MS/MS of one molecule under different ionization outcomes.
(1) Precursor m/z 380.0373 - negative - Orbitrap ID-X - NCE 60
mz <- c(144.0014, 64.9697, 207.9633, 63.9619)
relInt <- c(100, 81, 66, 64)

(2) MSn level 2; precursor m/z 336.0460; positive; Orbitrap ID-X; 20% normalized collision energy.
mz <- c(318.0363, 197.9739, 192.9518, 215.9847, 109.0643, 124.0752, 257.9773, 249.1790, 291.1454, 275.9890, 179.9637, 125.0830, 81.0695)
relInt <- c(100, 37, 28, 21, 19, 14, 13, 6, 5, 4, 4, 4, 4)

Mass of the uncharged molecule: 335.0391 from 380.0373 as [M+HCOO]-; 335.0387 from 336.0460 as [M+H]+.
Anyone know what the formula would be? C13H15ClFNO4S. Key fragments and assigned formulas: from the [M+HCOO]- precursor, 64.9697 HO2S-; 63.9619 O2S-. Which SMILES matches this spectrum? O=C(O)CCC1CCCN1S(=O)(=O)c1cc(F)ccc1Cl.
